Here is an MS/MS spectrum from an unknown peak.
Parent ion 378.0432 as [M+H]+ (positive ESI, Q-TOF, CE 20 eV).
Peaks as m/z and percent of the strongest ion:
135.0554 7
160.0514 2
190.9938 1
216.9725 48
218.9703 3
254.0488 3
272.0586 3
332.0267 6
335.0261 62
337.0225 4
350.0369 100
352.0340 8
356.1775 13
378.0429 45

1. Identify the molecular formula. C15H12ClN5O3S
2. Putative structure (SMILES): CS(=O)(=O)c1ccc(Cl)c(C(=O)Nc2cccc(-c3nnn[nH]3)c2)c1
